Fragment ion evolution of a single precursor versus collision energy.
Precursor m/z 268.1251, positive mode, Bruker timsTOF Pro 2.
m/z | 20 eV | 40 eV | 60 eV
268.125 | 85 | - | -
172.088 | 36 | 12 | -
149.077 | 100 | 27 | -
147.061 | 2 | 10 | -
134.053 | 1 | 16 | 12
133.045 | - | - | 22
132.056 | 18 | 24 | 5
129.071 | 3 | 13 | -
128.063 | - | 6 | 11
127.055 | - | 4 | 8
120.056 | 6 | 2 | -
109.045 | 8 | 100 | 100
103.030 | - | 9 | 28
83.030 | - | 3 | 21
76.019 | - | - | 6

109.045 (C7H6F+) becomes the base peak at high energy, while 149.077 (C10H10F+) holds that role at low energy.
{"adduct": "[M+H]+", "fragments": "172.088 C10H10N3+; 149.077 C10H10F+; 134.053 C9H7F+; 133.045 C9H6F+; 132.056 C7H6N3+; 129.071 C10H9+; 109.045 C7H6F+; 103.030 C6H3N2+", "formula": "C16H14FN3", "smiles": "N#Cc1ccc(N2CCCC2c2ccc(F)cc2)nc1"}
